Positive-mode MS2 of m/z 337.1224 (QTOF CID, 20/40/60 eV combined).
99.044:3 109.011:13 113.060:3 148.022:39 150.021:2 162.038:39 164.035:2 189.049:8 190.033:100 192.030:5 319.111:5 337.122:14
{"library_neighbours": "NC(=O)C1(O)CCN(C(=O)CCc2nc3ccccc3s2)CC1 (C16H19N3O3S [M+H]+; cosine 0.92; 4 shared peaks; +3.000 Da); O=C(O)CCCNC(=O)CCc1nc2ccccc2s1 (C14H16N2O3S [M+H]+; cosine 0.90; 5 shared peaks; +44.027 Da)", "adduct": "[M+H]+", "formula": "C16H20N2O4S", "neutral_losses": "H2O (water) to 319.111", "smiles": "C(C)(COC)(CC(=O)O)NC(=O)CCc1nc2ccccc2s1"}
